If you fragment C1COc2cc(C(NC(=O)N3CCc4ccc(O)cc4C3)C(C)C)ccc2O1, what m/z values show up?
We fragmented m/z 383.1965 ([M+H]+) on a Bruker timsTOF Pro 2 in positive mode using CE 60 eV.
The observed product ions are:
149.0602, 100; 136.0522, 10; 163.0757, 9; 121.0648, 7; 123.0442, 7; 158.0606, 5;
77.0384, 5; 91.0543, 5; 176.0771, 4; 191.1073, 4; 105.0337, 4; 103.0542, 3;
93.0699, 3; 105.0700, 3
CCS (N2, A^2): 198.8
